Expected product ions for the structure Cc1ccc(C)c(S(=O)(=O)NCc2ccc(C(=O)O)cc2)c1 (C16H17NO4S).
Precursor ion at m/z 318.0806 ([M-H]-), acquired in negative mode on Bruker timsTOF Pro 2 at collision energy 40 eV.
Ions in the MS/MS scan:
184.044:100[C8H10NO2S-] 170.029:17[C7H8NO2S-] 168.025:8[C8H8O2S-] 120.081:5 64.970:5[HO2S-] 63.961:4[O2S-] 121.065:3[C8H9O-] 104.063:3[C8H8-]
Ion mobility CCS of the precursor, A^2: 172.3
